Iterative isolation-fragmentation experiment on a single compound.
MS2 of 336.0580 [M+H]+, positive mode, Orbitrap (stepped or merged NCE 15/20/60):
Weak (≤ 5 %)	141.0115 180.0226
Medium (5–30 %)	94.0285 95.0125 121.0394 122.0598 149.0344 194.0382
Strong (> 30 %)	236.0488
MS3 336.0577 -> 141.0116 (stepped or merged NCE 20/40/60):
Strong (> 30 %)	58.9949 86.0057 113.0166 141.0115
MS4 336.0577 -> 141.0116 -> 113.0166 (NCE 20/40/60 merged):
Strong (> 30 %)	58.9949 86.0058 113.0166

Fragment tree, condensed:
C13H14N5O2S2+ -(C8H9N3OS)-> C5H5N2OS+ -(CO)-> C4H5N2S+
Q: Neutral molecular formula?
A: C13H13N5O2S2
Q: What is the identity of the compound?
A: 2-{[4-ethyl-5-(furan-2-yl)-4H-1,2,4-triazol-3-yl]sulfanyl}-N-(1,3-thiazol-2-yl)acetamide
Q: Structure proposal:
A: CCn1c(SCC(=O)Nc2nccs2)nnc1-c1ccco1
